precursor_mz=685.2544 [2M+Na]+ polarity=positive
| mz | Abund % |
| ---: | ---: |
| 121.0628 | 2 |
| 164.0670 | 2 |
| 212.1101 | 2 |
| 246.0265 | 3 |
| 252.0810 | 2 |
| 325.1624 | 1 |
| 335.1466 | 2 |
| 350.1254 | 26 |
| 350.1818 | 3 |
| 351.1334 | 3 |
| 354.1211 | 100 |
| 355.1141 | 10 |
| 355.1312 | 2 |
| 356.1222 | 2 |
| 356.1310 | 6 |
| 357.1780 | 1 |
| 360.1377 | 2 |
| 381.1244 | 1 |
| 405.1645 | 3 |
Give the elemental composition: C20H17N3O2. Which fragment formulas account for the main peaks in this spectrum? 354.1211 C20H17N3NaO2+. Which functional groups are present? amide, benzene ring, indole. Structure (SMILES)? c1cccc(-c2noc(C)c2C(=O)Nc2ccc3[nH]c(C)cc3c2)c1. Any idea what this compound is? 5-methyl-N-(2-methyl-1H-indol-5-yl)-3-phenyl-1,2-oxazole-4-carboxamide. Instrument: Bruker timsTOF Pro 2. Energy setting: 60 eV. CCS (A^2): 255.5.
